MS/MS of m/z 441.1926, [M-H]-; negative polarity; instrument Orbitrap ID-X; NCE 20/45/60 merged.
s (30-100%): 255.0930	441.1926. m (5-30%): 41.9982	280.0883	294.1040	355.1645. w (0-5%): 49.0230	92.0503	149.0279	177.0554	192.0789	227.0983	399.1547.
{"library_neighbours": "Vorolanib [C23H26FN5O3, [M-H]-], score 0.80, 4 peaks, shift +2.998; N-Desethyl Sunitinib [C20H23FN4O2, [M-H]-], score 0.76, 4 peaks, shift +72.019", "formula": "C23H27FN4O4", "smiles": "Cc1[nH]c(C=C2C(=O)Nc3ccc(F)cc32)c(C)c1C(=O)NCC(O)CN1CCOCC1"}
